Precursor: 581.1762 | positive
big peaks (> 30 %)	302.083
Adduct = [2M+Na]+
Formula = C14H17NO3S
Instrument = Bruker timsTOF Pro 2
Collision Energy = 20/40/60 eV combined
Ccs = 290.8
